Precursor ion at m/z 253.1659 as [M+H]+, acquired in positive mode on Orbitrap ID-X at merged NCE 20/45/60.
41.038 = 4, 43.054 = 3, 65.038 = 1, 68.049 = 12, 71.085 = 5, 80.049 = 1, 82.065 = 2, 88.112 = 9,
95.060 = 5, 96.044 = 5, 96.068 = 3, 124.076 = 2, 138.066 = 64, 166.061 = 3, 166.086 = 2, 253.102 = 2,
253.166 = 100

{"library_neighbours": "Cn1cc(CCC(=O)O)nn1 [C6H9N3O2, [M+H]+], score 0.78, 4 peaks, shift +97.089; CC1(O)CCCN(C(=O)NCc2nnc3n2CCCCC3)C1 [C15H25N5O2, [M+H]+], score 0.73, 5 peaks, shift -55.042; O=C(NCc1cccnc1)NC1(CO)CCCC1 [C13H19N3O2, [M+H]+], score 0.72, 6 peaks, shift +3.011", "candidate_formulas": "C12H20N4O2 (0.0 ppm), C7H21ClN8 (+3.4 ppm), C9H21FN4O3 (-4.5 ppm)", "formula": "C12H20N4O2", "precursor_ion": "C12H21N4O2+", "groups": "amide", "smiles": "CC(C)CCNC(=O)C1CCn2c(n[nH]c2=O)C1"}
